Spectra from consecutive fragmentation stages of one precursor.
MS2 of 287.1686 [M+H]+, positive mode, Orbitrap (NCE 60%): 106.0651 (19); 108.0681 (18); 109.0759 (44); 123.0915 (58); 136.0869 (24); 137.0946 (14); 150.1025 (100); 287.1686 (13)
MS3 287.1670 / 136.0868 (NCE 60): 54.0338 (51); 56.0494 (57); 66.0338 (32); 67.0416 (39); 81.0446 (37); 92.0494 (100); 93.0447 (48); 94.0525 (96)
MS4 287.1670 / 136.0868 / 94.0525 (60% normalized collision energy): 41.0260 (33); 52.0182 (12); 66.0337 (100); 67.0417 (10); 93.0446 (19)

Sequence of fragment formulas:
C13H21F2N4O+, minus C6H11F2NO gives C7H10N3+, minus C2H4N gives C5H6N2+
Formula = C13H20F2N4O
Smiles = CCc1cc(N2CCN(CC(F)(F)CO)CC2)ncn1
